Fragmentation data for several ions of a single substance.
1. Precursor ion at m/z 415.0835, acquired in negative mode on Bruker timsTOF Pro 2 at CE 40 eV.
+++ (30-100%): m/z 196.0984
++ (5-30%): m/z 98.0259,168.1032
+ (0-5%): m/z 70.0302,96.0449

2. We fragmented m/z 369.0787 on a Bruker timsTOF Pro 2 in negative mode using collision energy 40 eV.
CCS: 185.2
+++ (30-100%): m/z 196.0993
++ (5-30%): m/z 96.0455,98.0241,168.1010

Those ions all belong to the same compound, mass 370.0853 from 415.0835 as [M+HCOO]-; 370.0860 from 369.0787 as [M-H]-.
formula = C17H20Cl2N2O3
fragments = from the [M-H]- precursor, 196.0993 C10H14NO3-, 98.0241 C4H4NO2-, 96.0455 C5H6NO-
smiles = CC(NC(=O)C1CC(=O)N(c2cc(Cl)cc(Cl)c2)C1)C1CCCO1
